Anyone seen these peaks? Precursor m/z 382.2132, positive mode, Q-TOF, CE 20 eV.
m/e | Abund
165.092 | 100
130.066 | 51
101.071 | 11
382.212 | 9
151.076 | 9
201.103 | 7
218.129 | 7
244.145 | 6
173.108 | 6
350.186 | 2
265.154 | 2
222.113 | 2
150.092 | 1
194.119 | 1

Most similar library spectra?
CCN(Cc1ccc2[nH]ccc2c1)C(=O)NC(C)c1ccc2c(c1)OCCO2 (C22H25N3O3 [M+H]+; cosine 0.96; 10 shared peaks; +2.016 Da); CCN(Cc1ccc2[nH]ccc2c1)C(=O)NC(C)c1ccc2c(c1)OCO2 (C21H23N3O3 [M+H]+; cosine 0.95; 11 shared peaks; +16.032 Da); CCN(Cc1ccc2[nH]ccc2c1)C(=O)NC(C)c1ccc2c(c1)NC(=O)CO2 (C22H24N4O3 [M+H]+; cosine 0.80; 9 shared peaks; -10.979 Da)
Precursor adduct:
[M+H]+
Calc. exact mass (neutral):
381.2052
Predicted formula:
C22H27N3O3
Structure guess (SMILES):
CCN(Cc1ccc2[nH]ccc2c1)C(=O)NC(C)c1ccc(OC)c(OC)c1
